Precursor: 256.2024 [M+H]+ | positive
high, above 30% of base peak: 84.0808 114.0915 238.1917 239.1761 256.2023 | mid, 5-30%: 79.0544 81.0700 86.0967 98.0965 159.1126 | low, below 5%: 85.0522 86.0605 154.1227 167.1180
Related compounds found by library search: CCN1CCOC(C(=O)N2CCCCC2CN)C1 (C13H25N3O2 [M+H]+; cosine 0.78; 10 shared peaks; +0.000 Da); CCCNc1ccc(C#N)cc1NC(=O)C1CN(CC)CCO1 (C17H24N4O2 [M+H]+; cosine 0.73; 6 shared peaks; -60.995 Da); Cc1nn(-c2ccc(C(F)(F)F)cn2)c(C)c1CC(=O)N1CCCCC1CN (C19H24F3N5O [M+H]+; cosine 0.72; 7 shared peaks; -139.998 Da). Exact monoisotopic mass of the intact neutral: 255.1947. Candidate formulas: C13H25N3O2 (+1.7 ppm). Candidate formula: C13H25N3O2. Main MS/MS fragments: 239.1761 C13H23N2O2+; 238.1917 C13H24N3O+; 159.1126 C7H15N2O2+; 114.0915 C6H12NO+; 98.0965 C6H12N+; 86.0967 C5H12N+; 84.0808 C5H10N+; 81.0700 C6H9+. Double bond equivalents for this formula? 3. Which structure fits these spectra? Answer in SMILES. CCN1CCOC(C(=O)NC2CCCCC2N)C1. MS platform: Bruker timsTOF Pro 2. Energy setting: stepped 20/40/60 eV. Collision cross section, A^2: 162.5.
